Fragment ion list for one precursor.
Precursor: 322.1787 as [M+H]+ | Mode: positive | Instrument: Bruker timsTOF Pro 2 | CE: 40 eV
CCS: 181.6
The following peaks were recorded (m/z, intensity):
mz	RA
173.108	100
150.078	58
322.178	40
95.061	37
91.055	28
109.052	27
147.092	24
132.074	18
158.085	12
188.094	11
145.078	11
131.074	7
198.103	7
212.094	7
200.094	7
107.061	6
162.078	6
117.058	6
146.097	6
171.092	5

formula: C17H19N7
smiles: Cc1nc(N2C3C=C(c4ccnn4C)CC2CC3)cc2nncn12
name: 3-(1-methyl-1H-pyrazol-5-yl)-8-{5-methyl-[1,2,4]triazolo[4,3-c]pyrimidin-7-yl}-8-azabicyclo[3.2.1]oct-2-ene
